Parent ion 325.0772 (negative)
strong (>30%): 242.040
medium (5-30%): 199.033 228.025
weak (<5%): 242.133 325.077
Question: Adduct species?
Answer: [M-H]-
Question: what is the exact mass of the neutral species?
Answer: 326.0837
Question: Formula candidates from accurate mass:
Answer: C16H14N4O2S (+2.2 ppm), C14H19N2O3PS (-2.8 ppm), C15H18O6S (+6.3 ppm); 83 CHNOPSFCl formulas within 10 ppm
Question: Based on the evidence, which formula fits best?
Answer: C16H14N4O2S
Question: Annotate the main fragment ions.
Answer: 242.040 C12H8N3OS-, 228.025 C11H6N3OS-
Question: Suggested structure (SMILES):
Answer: C=CCNC(=O)Cn1cnc2c(-c3ccccc3)nsc2c1=O
Question: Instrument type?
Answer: Bruker timsTOF Pro 2
Question: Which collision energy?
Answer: 20 eV
Question: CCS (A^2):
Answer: 172.3
